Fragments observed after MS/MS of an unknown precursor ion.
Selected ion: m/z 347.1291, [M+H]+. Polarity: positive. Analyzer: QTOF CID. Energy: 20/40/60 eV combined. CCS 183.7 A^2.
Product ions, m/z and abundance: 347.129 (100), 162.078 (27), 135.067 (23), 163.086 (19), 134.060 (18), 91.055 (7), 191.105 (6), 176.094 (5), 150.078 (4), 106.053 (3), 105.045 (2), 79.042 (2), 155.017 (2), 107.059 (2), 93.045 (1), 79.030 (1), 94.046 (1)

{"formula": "C15H18N6O2S", "smiles": "Cc1ccc(S(=O)(=O)NCCNc2ccc3nc(C)nn3n2)cc1", "name": "4-methyl-N-[2-({2-methyl-[1,2,4]triazolo[1,5-b]pyridazin-6-yl}amino)ethyl]benzene-1-sulfonamide"}
